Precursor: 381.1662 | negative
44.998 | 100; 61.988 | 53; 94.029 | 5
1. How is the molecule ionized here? [M+HCOO]-
2. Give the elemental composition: C17H24N2O5
3. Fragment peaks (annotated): 94.029 C5H4NO-; 44.998 CHO2-
4. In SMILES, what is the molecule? O=C(NCCCC(=O)OC)c1ccc(OCC2CCOCC2)nc1
5. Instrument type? Orbitrap ID-X
6. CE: NCE 60%
